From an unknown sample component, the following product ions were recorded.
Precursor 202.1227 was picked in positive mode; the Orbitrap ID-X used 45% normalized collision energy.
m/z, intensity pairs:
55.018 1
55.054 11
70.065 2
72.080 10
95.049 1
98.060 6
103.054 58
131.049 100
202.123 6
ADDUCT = [M+H]+
NEUTRAL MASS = 201.1154
FRAGMENTS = 131.049 C9H7O+; 103.054 C8H7+; 55.054 C4H7+
NEUTRAL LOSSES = C4H9N (pyrrolidine) to 131.049
FORMULA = C13H15NO
CLASS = Phenylpropanoids and polyketides > Cinnamic acids and derivatives
NP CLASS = Alkaloids / Lysine alkaloids / Piperidine alkaloids
GROUPS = amide, benzene ring, pyrrolidine
SMILES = O=C(C=Cc1ccccc1)N1CCCC1
NAME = 1-Cinnamoylpyrrolidine
